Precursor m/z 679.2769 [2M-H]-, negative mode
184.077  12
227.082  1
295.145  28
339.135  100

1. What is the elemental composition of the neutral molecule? C19H20N2O4
2. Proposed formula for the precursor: C38H39N4O8-
3. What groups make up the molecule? carboxylic acid; amide; methoxy; benzene ring; pyridine; pyrrolidine
4. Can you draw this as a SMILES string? C1CC(C)(C(=O)O)CN1C(=O)c1cncc(-c2ccc(OC)cc2)c1
5. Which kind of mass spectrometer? Bruker timsTOF Pro 2
6. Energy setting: stepped 20/40/60 eV
7. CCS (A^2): 261.1
